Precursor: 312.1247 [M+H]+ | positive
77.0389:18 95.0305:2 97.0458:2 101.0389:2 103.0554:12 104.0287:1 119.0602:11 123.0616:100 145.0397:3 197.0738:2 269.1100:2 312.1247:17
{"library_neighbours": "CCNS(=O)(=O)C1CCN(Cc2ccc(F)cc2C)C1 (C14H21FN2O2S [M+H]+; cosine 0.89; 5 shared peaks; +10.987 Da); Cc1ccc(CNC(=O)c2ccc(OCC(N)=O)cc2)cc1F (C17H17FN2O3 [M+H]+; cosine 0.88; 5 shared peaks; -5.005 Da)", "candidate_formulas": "C19H13N5 (+1.1 ppm), C16H14FN5O (-2.6 ppm), C15H21NO4S (-5.5 ppm), C13H15F2N5O2 (-6.3 ppm), C12H22FNO5S (-9.2 ppm); 39 CHNOPSFCl formulas within 10 ppm", "formula": "C16H14FN5O", "precursor_ion": "C16H15FN5O+", "fragments": "123.0616 C8H8F+, 77.0389 C6H5+", "rdbe": "12", "smiles": "Cc1cc(CNC(=O)c2ccc(-n3cnnn3)cc2)ccc1F", "name": "N-[(4-fluoro-3-methylphenyl)methyl]-4-(1H-1,2,3,4-tetrazol-1-yl)benzamide", "instrument": "Bruker timsTOF Pro 2", "collision_energy": "20/40/60 eV combined", "ccs": "191.6"}
